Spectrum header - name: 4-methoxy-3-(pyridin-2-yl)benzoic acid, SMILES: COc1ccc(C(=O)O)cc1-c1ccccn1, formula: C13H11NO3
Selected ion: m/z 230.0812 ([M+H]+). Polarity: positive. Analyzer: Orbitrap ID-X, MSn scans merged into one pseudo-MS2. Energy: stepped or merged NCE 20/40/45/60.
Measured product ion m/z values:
mass: 63.0228 | height: 26; mass: 89.0385 | height: 99; mass: 90.0463 | height: 71; mass: 113.0386 | height: 94; mass: 115.0543 | height: 292;
mass: 117.0573 | height: 288; mass: 130.0653 | height: 39; mass: 140.0496 | height: 148; mass: 141.0573 | height: 186; mass: 142.0652 | height: 200;
mass: 143.0730 | height: 227; mass: 168.0446 | height: 248; mass: 169.0526 | height: 90; mass: 170.0601 | height: 477; mass: 171.0679 | height: 92;
mass: 187.0631 | height: 40; mass: 198.0550 | height: 370; mass: 214.0501 | height: 917; mass: 215.0578 | height: 154; mass: 230.0811 | height: 999
